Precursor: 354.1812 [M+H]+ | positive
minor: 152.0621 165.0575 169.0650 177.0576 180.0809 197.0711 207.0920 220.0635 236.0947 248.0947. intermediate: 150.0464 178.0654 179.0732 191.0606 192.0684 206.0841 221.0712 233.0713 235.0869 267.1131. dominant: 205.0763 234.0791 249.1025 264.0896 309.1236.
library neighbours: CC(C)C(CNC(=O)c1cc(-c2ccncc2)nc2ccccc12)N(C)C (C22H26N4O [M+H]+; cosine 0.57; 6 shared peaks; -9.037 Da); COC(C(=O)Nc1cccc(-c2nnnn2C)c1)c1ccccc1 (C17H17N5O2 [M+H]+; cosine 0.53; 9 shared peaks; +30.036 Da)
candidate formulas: C20H23N3O3 (-0.1 ppm), C13H23N9OS (-2.0 ppm), C14H24N7O2P (+2.9 ppm); 23 CHNOPSFCl formulas within 5 ppm
formula: C20H23N3O3
precursor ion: C20H24N3O3+
neutral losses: C2H7N (dimethylamine or ethylamine) to 309.1236
smiles: COc1cc(-c2cn(C)c(=O)c3cnccc23)cc(OC)c1CN(C)C
instrument: Orbitrap ID-X, MSn scans merged into one pseudo-MS2
collision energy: stepped or merged NCE 15/20/40/60
